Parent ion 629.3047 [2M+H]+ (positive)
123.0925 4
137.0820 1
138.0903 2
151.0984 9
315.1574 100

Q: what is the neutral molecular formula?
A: C15H18N6O2
Q: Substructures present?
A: amide; tertiary amine; nitrile; furan
Q: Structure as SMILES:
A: Cc1oc(NC(=O)CN2CCn3c(C)nnc3C2)c(C#N)c1C
Q: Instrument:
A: Bruker timsTOF Pro 2
Q: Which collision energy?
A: 20/40/60 eV combined
Q: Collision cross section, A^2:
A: 240.3
